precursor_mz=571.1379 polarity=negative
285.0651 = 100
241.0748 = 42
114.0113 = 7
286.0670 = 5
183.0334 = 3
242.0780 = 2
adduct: [2M-H]-
neutral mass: 286.0720
formula: C12H15ClN2O4
fragments: 285.0651 C12H14ClN2O4-, 241.0748 C11H14ClN2O2-, 114.0113 C5H5ClN-
groups: carboxylic acid; amide; morpholine; aryl chloride
smiles: Cn1cc(Cl)cc1C(=O)N1CCOCC1CC(=O)O
instrument: Bruker timsTOF Pro 2
collision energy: 20/40/60 eV combined
ccs: 220.6
